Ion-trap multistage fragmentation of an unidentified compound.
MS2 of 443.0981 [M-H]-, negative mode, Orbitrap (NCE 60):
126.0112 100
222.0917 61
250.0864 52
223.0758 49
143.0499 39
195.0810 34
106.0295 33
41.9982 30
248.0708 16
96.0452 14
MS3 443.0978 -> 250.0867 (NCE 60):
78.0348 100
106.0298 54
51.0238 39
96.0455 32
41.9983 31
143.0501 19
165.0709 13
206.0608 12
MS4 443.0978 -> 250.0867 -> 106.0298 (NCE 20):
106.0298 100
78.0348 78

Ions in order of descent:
C23H18ClF2N2O3- -(C7H6ClF2NO)-> C16H12NO2-
Formula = C23H19ClF2N2O3
Smiles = O=C(Nc1ccc(Cl)cc1)C1CN(C(=O)c2cccc(-c3ccco3)c2)CC(F)(F)C1
